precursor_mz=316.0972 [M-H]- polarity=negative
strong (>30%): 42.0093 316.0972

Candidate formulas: C8H15F4N7S (-0.3 ppm), C15H16ClN5O (+0.4 ppm), C10H21FNO7P (+1.6 ppm), C9H20FN3O6S (-3.8 ppm), C13H21ClN3O2P (-4.8 ppm); 26 CHNOPSFCl formulas within 5 ppm
Which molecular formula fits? C15H16ClN5O
Exam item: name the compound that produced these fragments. N-{[5-(2-chlorophenyl)furan-2-yl]methyl}-1-propyl-1H-tetrazol-5-amine
Write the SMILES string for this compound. CCCn1nnnc1NCc1ccc(-c2ccccc2Cl)o1
MS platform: Orbitrap ID-X
Energy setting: NCE 15%
